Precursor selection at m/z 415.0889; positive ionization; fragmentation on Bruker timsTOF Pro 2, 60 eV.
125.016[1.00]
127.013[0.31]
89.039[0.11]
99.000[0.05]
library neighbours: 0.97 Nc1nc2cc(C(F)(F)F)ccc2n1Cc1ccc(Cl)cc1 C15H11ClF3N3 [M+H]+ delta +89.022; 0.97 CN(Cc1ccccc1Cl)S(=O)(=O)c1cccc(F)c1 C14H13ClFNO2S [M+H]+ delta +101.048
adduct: [M+H]+
formula: C21H19ClN2O3S
smiles: O=c1ccc(NS(=O)(=O)c2ccc3c(c2)CCC3)cn1Cc1ccccc1Cl
